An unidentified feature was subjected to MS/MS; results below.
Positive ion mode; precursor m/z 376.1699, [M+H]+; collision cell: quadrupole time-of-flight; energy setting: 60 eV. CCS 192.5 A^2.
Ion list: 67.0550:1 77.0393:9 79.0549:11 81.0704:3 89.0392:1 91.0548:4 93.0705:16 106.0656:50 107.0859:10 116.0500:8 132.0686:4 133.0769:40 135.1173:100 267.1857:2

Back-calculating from [M+H]+, 376.1699 - 1.0073 yields a neutral mass of 375.1626 Da.
Mass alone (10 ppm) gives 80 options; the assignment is C19H25N3O3S, error +2.6 ppm, RDBE 9.
Going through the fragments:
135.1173 C10H15+, loss of C9H11N3O3S
133.0769 C8H9N2+, loss of C11H17NO3S
107.0859 C8H11+, loss of C11H15N3O3S
106.0656 C7H8N+, loss of C12H18N2O3S
93.0705 C7H9+, loss of C12H17N3O3S
79.0549 C6H7+, loss of C13H19N3O3S
77.0393 C6H5+, loss of C13H21N3O3S; phenyl
We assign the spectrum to N-(1-sulfamoyl-2,3-dihydro-1H-indol-6-yl)adamantane-2-carboxamide, formula C19H25N3O3S, SMILES NS(=O)(=O)N1CCc2ccc(NC(=O)C3C4CC5CC(C4)CC3C5)cc21.
